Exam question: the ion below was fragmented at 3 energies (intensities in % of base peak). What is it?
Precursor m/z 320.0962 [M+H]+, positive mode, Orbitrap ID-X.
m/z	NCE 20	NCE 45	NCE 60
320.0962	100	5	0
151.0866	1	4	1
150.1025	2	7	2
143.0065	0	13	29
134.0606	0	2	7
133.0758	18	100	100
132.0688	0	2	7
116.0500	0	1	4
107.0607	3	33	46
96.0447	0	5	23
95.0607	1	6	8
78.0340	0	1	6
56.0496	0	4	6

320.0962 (C16H16ClFN3O+) rules the low-energy spectrum, and 133.0758 (C8H9N2+) rules the high-energy one.
From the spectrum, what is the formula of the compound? C16H15ClFN3O. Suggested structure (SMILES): O=C(Cc1c(F)cccc1Cl)NC1CN(c2ccccn2)C1.
